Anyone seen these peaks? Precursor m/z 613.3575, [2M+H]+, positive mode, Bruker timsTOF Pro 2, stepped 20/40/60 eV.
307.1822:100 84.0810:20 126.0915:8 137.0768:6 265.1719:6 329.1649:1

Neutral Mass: 306.1744
Formula: C17H23FN2O2
Smiles: CC(=O)N1CCC(C)(C(=O)NCCc2ccc(F)cc2C)C1
